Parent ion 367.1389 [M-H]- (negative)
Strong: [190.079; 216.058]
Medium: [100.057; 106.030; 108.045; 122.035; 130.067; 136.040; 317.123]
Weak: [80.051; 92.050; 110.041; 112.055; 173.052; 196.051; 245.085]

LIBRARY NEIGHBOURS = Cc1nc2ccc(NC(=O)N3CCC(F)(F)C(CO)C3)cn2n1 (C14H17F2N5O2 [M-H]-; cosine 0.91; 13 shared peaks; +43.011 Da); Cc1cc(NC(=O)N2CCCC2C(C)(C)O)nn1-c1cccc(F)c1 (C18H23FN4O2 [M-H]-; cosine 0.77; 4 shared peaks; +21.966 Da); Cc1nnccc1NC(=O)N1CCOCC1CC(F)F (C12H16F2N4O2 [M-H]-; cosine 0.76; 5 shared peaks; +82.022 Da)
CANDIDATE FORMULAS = C17H19F3N4O2 (+0.5 ppm), C20H21FN4S (-2.5 ppm), C9H20F4N6O5 (+8.3 ppm); 86 CHNOPSFCl formulas within 10 ppm
FORMULA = C17H19F3N4O2
RDBE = 9
SMILES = Cc1cc(NC(=O)N2CCC(F)(F)C(CO)C2)nn1-c1cccc(F)c1
INSTRUMENT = Bruker timsTOF Pro 2
COLLISION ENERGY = 40 eV
CCS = 188.1
